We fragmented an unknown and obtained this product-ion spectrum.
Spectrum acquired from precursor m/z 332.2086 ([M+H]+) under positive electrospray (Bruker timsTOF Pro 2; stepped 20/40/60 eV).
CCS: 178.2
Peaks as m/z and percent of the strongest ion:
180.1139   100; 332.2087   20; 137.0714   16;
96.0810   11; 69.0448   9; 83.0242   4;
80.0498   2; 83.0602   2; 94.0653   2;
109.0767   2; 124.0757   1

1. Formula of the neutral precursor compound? C17H25N5O2
2. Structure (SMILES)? c1cc(C2OCCC2CN2CCC(c3nc(C)no3)CC2)n(C)n1
